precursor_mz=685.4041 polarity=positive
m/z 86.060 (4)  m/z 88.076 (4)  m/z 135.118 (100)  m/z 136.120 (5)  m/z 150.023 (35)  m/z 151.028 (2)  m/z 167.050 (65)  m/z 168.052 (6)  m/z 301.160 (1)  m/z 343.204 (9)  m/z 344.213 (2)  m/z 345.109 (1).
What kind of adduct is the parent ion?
[2M+H]+
Neutral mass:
342.1977
Q: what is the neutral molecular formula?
C17H30N2O3S
PRECURSOR_FORMULA:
C34H61N4O6S2+
Assign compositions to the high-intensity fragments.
343.204 C17H31N2O3S+; 150.023 C4H8NO3S+; 135.118 C10H15+; 88.076 C4H10NO+; 86.060 C4H8NO+
Which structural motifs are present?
sulfonamide, morpholine
Deduced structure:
CCC(NS(=O)(=O)N1CCOCC1)C12CC3CC(CC(C3)C1)C2
Instrument:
Bruker timsTOF Pro 2
Collision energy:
60 eV
Collision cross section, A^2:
253.7
